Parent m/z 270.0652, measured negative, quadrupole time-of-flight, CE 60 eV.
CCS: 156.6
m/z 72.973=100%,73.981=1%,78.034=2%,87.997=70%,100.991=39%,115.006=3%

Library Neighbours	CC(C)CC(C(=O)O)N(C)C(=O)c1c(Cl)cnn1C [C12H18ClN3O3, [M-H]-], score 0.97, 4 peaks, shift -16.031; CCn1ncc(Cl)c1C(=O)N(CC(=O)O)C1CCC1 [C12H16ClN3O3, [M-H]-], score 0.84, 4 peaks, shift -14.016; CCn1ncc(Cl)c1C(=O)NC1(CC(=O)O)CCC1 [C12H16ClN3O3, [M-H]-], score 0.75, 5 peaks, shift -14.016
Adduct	[M-H]-
Formula	C11H14ClN3O3
Fragments	100.991 C3H2ClN2-
Groups	carboxylic acid, amide, piperidine, pyrazole, aryl chloride
Smiles	Cn1ncc(Cl)c1C(=O)N1CCCCC1C(=O)O
